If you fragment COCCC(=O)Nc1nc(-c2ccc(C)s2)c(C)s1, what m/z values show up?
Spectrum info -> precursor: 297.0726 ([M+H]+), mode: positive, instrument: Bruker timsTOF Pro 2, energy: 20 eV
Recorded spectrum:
211.0363   100 (C9H11N2S2+)
223.0360   6 (C10H11N2S2+)
237.0153   4 (C10H9N2OS2+)
265.0469   10 (C12H13N2OS2+)
297.0729   35 (C13H17N2O2S2+)
CCS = 167.6
